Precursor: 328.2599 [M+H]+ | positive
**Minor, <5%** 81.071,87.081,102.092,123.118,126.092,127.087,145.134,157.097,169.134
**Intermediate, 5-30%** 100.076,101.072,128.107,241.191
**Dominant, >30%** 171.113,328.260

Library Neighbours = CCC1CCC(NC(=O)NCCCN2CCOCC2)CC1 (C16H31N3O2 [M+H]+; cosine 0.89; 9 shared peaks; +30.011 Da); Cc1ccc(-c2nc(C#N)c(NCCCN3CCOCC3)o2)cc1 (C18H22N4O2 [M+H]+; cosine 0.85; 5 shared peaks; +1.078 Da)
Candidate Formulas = C17H33N3O3 (+1.3 ppm), C10H30FN9O2 (+6.0 ppm), C17H33F4N (-7.0 ppm), C15H32F3N3O (+8.8 ppm), C13H29N9O (+9.5 ppm); 7 CHNOPSFCl formulas within 10 ppm
Formula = C17H33N3O3
Diagnostic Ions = 100.076 = methylene-morpholinium
Name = 3-(2-tert-butyloxan-4-yl)-1-[3-(morpholin-4-yl)propyl]urea
Smiles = CC(C)(C)C1CC(NC(=O)NCCCN2CCOCC2)CCO1
Instrument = Bruker timsTOF Pro 2
Collision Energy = stepped 20/40/60 eV
Ccs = 188.2
